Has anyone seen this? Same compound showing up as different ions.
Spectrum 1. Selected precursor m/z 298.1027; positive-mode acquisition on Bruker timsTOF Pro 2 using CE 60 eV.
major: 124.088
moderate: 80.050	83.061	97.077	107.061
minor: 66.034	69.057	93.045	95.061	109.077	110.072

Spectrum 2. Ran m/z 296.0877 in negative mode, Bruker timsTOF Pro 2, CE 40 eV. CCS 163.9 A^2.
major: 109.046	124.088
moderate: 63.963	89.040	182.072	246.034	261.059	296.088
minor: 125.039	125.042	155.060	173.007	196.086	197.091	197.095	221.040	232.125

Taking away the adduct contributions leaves 297.0954 from 298.1027 as [M+H]+, 297.0950 from 296.0877 as [M-H]-.
Formula	C13H16FN3O2S
Fragments	from the [M+H]+ precursor, 97.077 C5H9N2+, 80.050 C5H6N+
Smiles	Cc1ccc(F)c(S(=O)(=O)Nc2c(C)c(C)nn2C)c1
